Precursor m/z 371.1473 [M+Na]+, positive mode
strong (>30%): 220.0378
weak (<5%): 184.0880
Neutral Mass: 348.1586
Formula: C20H20N4O2
Fragments: 220.0378 C12H7NNaO2+
Smiles: O=C(c1ccc(-c2ccccc2)[nH]c1=O)N1CCCC(n2cccn2)C1
Name: 6-phenyl-3-[3-(1H-pyrazol-1-yl)piperidine-1-carbonyl]-1,2-dihydropyridin-2-one
Instrument: Bruker timsTOF Pro 2
Collision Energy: 40 eV
Ccs: 188.1
